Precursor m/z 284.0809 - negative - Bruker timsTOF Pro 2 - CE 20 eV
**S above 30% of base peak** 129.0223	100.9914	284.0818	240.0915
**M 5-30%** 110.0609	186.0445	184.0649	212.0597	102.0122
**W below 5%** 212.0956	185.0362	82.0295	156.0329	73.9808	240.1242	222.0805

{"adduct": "[M-H]-", "precursor_ion": "C12H15ClN3O3-", "neutral_losses": "CO2 (carbon dioxide) to 240.0915", "formula": "C12H16ClN3O3", "rdbe": "6", "smiles": "C(=O)(c1c(Cl)cnn1CC)N(CC(=O)O)C1CCC1"}
